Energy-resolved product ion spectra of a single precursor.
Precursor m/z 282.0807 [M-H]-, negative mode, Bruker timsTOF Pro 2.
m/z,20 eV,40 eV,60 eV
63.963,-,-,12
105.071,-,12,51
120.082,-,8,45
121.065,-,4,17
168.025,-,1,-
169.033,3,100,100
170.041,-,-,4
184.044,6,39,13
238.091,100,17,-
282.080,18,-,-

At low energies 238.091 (C12H16NO2S-) dominates the spectrum; 169.033 (C8H9O2S-) does so at high energies.
FORMULA: C13H17NO4S
SMILES: S(=O)(=O)(c1ccc(C)c(C)c1)N1CCC(C(=O)O)C1
